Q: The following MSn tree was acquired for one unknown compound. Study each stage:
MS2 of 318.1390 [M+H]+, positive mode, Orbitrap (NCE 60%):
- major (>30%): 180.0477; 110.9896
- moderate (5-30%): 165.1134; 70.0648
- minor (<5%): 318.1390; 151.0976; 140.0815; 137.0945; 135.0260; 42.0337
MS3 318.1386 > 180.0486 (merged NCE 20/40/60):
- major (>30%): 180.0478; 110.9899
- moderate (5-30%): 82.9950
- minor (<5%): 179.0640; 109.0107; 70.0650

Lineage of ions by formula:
C15H20N5OS+ -(C6H10N4)-> C9H10NOS+
Identify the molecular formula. C15H19N5OS. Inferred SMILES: CN(C)c1cc(N2CCN(C(=O)c3cccs3)CC2)cnn1.
